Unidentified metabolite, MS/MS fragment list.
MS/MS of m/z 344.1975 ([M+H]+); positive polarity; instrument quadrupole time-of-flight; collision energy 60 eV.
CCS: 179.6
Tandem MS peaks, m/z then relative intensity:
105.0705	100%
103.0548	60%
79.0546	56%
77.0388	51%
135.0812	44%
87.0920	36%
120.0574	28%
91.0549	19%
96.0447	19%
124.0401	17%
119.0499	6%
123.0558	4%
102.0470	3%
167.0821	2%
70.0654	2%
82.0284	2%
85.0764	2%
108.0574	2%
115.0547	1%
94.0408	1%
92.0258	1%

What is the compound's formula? C19H25N3O3. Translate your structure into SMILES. COc1cccc(C(C)N2CCN(C(=O)Cc3cc(C)on3)CC2)c1. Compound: 1-{4-[1-(3-methoxyphenyl)ethyl]piperazin-1-yl}-2-(5-methyl-1,2-oxazol-3-yl)ethan-1-one.
